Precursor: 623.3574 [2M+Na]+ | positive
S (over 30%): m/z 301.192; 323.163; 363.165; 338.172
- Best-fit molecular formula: C18H24N2O2
- Instrument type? Bruker timsTOF Pro 2
- Energy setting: 20 eV
- Collision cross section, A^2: 254.2
